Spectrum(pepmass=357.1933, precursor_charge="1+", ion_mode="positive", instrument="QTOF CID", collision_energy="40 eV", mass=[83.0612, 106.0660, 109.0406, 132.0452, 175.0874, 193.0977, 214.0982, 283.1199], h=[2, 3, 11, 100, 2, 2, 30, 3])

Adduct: [M+H]+
Formula: C19H24N4O3
Smiles: C(C)(C)(C)n1ncc(C(=O)Nc2cccc(CN3CCOC3=O)c2)c1C
